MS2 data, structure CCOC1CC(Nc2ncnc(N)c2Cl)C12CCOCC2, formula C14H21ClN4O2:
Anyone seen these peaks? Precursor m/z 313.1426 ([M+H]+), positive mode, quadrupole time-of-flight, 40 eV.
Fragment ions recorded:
77.039:9[C6H5+] 79.055:5[C6H7+] 81.071:4[C6H9+] 91.055:10[C7H7+] 93.071:16[C7H9+] 95.086:9[C7H11+] 97.065:3[C6H9O+] 105.071:3[C8H9+] 118.017:13 123.082:8[C8H11O+] 144.033:3 145.028:100 157.029:4 171.044:21 173.060:5 241.085:3[C10H14ClN4O+] 313.143:4[C14H22ClN4O2+]
